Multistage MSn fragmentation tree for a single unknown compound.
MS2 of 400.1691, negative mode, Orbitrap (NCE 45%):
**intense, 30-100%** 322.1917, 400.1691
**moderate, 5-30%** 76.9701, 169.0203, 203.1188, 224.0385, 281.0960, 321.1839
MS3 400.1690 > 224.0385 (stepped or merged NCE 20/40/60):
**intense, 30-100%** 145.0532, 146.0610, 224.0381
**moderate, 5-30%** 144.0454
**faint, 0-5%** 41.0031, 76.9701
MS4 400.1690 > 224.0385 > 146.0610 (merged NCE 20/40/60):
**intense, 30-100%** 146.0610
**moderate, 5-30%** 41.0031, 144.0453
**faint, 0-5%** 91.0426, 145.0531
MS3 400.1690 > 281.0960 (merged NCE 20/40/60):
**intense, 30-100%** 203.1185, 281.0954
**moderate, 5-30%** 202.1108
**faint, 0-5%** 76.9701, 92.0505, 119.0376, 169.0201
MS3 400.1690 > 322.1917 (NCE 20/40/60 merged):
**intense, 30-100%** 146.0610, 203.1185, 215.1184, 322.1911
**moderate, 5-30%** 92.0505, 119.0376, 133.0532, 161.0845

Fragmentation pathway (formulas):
C21H26N3O3S- -(C11H16N2)-> C10H10NO3S- -(CH2O2S)-> C9H8NO-
C21H26N3O3S- -(C8H9N)-> C13H17N2O3S-
C21H26N3O3S- -(CH2O2S)-> C20H24N3O-
1. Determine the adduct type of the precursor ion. [M-H]-
2. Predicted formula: C21H27N3O3S
3. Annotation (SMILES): Cc1cccc(CCN2CCC(C(=O)c3ccc(NS(C)(=O)=O)cc3)CC2)n1
